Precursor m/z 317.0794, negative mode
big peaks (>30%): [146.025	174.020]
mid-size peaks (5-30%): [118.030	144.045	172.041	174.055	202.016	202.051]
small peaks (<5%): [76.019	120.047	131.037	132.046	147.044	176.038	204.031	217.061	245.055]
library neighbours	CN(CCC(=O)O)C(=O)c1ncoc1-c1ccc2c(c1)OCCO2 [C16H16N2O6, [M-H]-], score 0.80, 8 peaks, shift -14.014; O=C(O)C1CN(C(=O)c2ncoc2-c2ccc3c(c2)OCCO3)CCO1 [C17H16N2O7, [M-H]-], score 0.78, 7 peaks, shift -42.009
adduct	[M-H]-
candidate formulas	C8H20ClFN6S2 (+1.0 ppm), C13H14ClF3N4 (+2.4 ppm), C15H14N2O6 (+4.7 ppm), C13H16F2N2O3S (+5.4 ppm); 72 CHNOPSFCl formulas within 10 ppm
formula	C15H14N2O6
precursor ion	C15H13N2O6-
fragments	202.051 C11H8NO3-; 174.020 C9H4NO3-; 146.025 C8H4NO2-
smiles	CC(NC(=O)c1ncoc1-c1ccc2c(c1)OCCO2)C(=O)O
instrument	Bruker timsTOF Pro 2
collision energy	40 eV
ccs	174.9
